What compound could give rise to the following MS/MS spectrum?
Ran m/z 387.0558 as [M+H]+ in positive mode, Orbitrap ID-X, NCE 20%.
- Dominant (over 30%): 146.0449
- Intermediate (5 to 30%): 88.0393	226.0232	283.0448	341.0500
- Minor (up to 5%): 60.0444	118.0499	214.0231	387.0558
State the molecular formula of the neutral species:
C15H19BrN2O5
What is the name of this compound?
Mebrofenin
Top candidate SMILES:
Cc1cc(C)c(NC(=O)CN(CC(=O)O)CC(=O)O)c(C)c1Br
